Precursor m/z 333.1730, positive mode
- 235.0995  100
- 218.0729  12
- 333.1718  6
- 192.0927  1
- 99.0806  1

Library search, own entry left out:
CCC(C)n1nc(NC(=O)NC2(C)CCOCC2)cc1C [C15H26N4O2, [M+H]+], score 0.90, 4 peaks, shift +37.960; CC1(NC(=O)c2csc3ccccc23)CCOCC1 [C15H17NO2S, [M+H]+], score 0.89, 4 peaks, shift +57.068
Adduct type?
[M+H]+
Candidate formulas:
C14H22F2N4O3 (-0.8 ppm), C17H21FN4O2 (+2.6 ppm), C13H26F2O7 (+3.2 ppm); 41 CHNOPSFCl formulas within 10 ppm
Suggest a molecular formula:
C17H21FN4O2
Candidate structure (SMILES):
Cc1cc(NC(=O)NC2(C)CCOCC2)nn1-c1cccc(F)c1
MS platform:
Bruker timsTOF Pro 2
CE:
20 eV
Collision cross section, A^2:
185.4
